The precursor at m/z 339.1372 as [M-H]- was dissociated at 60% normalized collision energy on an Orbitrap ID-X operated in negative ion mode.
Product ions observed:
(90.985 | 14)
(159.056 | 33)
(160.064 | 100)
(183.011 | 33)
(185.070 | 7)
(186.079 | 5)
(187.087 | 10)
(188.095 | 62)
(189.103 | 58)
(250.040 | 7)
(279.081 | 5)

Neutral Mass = 340.1457
Precursor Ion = C16H23N2O4S-
Fragments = 189.103 C11H13N2O-; 188.095 C11H12N2O-; 183.011 C8H7O3S-; 160.064 C9H8N2O-; 159.056 C9H7N2O-
Formula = C16H24N2O4S
Rdbe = 6
Groups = lactam; aniline nitrogen; sulfonamide; benzene ring
Smiles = CCN1C(=O)CCc2cc(NS(=O)(=O)CCOC(C)C)ccc21
